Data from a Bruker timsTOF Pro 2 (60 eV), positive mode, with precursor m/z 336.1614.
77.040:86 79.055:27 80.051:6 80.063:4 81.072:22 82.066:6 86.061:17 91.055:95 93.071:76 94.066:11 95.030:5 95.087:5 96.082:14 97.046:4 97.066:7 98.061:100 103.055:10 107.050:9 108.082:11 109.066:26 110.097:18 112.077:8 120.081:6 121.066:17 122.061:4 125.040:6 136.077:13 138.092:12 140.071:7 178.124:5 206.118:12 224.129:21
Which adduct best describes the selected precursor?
[M+H]+
What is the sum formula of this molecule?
C18H22FNO4
Best-matching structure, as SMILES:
O=C(O)C1CC12CCN(C(=O)CCCOc1cccc(F)c1)CC2
